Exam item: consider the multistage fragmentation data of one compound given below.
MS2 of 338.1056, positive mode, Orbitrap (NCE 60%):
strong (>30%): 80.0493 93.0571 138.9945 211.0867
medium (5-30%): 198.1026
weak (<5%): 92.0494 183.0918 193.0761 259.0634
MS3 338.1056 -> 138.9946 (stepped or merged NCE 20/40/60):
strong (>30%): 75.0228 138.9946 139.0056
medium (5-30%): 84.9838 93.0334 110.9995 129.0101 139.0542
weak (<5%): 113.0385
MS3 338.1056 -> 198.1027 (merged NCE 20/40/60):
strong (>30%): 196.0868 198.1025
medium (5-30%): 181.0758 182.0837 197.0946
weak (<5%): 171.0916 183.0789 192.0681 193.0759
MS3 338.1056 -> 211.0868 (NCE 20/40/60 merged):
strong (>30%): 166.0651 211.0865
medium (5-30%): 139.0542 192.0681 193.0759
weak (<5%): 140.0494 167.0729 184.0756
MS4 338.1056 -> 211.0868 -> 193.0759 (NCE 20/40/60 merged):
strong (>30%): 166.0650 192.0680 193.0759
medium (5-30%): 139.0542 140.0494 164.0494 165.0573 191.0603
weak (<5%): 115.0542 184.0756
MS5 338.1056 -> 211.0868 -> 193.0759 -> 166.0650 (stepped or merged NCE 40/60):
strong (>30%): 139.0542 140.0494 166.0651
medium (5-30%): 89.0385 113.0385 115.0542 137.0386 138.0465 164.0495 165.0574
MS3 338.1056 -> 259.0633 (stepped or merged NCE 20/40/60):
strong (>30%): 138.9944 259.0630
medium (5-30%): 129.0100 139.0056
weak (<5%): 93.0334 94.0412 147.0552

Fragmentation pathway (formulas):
C19H17ClN3O+ -(C12H13N3)-> C7H4ClO+
C19H17ClN3O+ -(C7H5ClO)-> C12H12N3+
C19H17ClN3O+ -(C6H6ClN)-> C13H11N2O+ -(H2O)-> C13H9N2+ -(CHN)-> C12H8N+
C19H17ClN3O+ -(C5H5N)-> C14H12ClN2O+
adduct	[M+H]+
formula	C19H16ClN3O
smiles	c1cnccc1CNc1cccc(NC(=O)c2ccccc2Cl)c1
